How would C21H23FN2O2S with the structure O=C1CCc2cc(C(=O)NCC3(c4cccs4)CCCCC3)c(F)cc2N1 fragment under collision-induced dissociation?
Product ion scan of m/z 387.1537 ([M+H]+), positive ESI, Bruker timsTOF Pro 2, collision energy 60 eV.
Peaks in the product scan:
strong (>30%): 192.0463 [C10H7FNO2+]
medium (5-30%): 97.0111 [C5H5S+] 136.0563 [C8H7FN+] 150.0355 [C8H5FNO+] 164.0513 [C9H7FNO+]
weak (<5%): 109.0454 [C7H6F+] 122.0406 [C7H5FN+] 135.0484
Ion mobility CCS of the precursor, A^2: 192.2
